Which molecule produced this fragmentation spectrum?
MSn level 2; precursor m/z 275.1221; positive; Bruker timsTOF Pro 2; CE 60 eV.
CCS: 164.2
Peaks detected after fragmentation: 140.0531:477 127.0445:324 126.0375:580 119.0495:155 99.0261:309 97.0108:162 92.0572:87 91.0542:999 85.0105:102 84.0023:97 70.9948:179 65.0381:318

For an [M+H]+ ion, the uncharged species has mass 275.1221 - 1.0073 = 274.1148 Da.
Taking C15H18N2OS from the 26 candidates at 10 ppm (+3.1 ppm error, RDBE 8).
Working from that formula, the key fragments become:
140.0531 C7H10NS+, loss of C8H9NO
127.0445 C6H9NS+, loss of C9H10NO
126.0375 C6H8NS+, loss of C9H11NO
97.0108 C5H5S+, loss of C10H14N2O
91.0542 C7H7+, loss of C8H12N2OS
Name: N-[2-(2,4-dimethyl-1,3-thiazol-5-yl)ethyl]-4-methylbenzamide; Formula: C15H18N2OS; SMILES: Cc1ccc(C(=O)NCCc2sc(C)nc2C)cc1
